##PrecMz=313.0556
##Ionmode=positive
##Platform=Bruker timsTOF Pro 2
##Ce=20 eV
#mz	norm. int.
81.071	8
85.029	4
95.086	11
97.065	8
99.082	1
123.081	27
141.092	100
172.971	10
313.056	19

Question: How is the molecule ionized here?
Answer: [M+H]+
Question: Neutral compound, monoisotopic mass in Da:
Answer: 312.0473
Question: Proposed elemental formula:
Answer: C13H17BrN2O2
Question: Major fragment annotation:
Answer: 172.971 C5H6BrN2+; 141.092 C8H13O2+; 123.081 C8H11O+; 97.065 C6H9O+; 95.086 C7H11+; 85.029 C4H5O2+; 81.071 C6H9+
Question: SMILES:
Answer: O=C(CCC1CCCCO1)Nc1ccc(Br)cn1
